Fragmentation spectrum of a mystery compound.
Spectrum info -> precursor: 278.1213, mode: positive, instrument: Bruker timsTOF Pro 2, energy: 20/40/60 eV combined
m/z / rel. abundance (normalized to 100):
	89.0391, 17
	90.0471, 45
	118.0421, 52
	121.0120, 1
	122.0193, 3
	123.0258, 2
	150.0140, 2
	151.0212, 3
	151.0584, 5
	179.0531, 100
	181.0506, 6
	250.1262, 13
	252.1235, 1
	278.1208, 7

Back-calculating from [M+H-H2O]+, 278.1213 + 17.0033 yields a neutral mass of 295.1246 Da.
Considering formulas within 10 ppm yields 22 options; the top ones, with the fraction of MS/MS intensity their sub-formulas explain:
C15H21NO3S +1.3 ppm, 97%
C10H16F3N5O2 -3.5 ppm, 92%
C9H22N5O2PS +4.8 ppm, 100%
C8H18FN7O2S +6.5 ppm, 97%
Rather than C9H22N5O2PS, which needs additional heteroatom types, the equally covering C15H21NO3S is selected (+1.3 ppm, RDBE 6).
Fragment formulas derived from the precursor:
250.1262 C14H20NOS+, loss of carbon monoxide (CO)
179.0531 C10H11OS+, loss of C5H9NO
151.0584 C9H11S+, loss of C6H9NO2
118.0421 C8H6O+, loss of C7H14NOS
90.0471 C7H6+, loss of C8H14NO2S
89.0391 C7H5+, loss of C8H15NO2S
The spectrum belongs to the C15H21NO3S compound CCSCc1ccc(C(=O)NCC(C)(C)C(=O)O)cc1.
